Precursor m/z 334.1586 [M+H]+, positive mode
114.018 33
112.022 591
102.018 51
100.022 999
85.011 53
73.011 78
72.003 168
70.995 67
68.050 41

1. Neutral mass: 333.1511
2. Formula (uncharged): C17H23N3O2S
3. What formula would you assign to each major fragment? 112.022 C5H6NS+; 100.022 C4H6NS+; 68.050 C4H6N+
4. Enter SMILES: C(c1nc(C)cs1)N(C)C(=O)NCC(C)Oc1ccccc1C
5. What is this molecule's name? 3-methyl-3-[(4-methyl-1,3-thiazol-2-yl)methyl]-1-[2-(2-methylphenoxy)propyl]urea
6. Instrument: Bruker timsTOF Pro 2
7. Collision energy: 60 eV
8. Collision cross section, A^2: 178.1
